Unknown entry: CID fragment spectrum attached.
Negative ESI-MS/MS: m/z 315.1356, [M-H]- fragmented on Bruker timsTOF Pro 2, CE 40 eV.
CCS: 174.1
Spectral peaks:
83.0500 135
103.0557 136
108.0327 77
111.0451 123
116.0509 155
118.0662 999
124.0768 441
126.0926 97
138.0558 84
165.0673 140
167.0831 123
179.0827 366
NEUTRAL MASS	316.1423
PRECURSOR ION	C17H19N2O4-
FRAGMENTS	179.0827 C9H11N2O2-; 124.0768 C7H10NO-; 118.0662 C8H8N-
FORMULA	C17H20N2O4
RDBE	9
GROUPS	carboxylic acid, amide, benzene ring
SMILES	Cc1noc(C(C)C)c1C(=O)NC(Cc1ccccc1)C(=O)O
